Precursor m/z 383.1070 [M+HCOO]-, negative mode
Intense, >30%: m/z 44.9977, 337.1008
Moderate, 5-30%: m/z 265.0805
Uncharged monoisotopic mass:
338.1089
Best-fit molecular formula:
C19H18N2O2S
Proposed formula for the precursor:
C20H19N2O4S-
What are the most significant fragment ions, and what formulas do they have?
337.1008 C19H17N2O2S-
Losses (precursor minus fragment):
CH2O2 (formic acid from the adduct) to 337.1008
Resolved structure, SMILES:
CC(Oc1ccccc1)C(=O)NCc1ccnc(-c2ccsc2)c1
Which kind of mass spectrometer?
Orbitrap ID-X
CE:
20% (normalized)
